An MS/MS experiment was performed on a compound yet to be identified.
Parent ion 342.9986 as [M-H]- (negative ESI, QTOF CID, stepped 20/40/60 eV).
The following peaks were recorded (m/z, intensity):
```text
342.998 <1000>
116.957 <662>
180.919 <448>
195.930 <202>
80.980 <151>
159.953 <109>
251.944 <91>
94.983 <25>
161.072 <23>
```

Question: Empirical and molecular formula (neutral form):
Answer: C13H13ClN2O3S2
Question: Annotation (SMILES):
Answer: NC(=O)C(Cc1ccccc1)NS(=O)(=O)c1ccc(Cl)s1
Question: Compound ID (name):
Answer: 2-(5-chlorothiophene-2-sulfonamido)-3-phenylpropanamide
